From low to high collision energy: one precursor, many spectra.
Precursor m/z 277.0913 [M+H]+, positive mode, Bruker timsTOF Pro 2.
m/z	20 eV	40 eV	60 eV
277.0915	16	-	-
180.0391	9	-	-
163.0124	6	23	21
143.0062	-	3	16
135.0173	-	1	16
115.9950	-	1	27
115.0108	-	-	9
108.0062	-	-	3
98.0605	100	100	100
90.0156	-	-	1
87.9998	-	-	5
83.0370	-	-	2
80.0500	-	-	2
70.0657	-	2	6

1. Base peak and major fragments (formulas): 163.0124 C5H2F3N2O+, 135.0173 C4H2F3N2+, 98.0605 C5H8NO+
2. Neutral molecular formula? C10H11F3N4O2
3. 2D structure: CN1CC(NC(=O)c2nc[nH]c2C(F)(F)F)CC1=O
